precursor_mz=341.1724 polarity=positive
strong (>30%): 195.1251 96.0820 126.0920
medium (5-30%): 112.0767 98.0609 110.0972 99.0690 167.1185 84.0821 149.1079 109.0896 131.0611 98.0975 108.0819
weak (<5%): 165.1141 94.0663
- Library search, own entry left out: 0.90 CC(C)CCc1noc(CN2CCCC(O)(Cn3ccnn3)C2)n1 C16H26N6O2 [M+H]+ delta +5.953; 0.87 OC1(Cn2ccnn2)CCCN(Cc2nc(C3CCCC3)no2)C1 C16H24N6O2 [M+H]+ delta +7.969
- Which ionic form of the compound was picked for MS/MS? [M+H]+
- Neutral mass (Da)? 340.1648
- Give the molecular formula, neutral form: C17H20N6O2
- Anyone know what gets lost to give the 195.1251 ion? C8H6N2O
- Best-matching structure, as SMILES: OC1(Cn2ccnn2)CCCN(Cc2nc(-c3ccccc3)no2)C1
- Which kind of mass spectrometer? Bruker timsTOF Pro 2
- Collision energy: 40 eV
- CCS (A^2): 175.3
